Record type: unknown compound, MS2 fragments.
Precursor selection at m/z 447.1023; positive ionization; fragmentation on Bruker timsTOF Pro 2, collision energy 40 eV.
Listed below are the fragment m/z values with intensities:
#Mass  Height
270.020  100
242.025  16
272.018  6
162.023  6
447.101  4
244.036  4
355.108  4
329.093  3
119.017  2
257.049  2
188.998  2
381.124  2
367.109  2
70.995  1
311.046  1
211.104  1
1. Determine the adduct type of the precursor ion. [M+H]+
2. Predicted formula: C19H21F3N2O3S2
3. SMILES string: CCCN(C(=O)c1sc(-c2ccc(C(F)(F)F)cc2)nc1C)C1CCS(=O)(=O)C1
